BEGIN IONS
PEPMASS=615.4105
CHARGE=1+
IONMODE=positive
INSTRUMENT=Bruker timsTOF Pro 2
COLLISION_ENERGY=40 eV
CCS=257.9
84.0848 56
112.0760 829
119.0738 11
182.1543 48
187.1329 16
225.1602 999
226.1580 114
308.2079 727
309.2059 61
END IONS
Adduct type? [2M+H]+. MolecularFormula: C15H25N5O2. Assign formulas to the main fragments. 308.2079 C15H26N5O2+, 225.1602 C12H21N2O2+, 182.1543 C11H20NO+, 112.0760 C6H10NO+. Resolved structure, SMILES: CC(C)C(C)NC(=O)C1CCN(C(=O)Nc2cn[nH]c2)CC1. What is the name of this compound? N4-(3-methylbutan-2-yl)-N1-(1H-pyrazol-4-yl)piperidine-1,4-dicarboxamide.
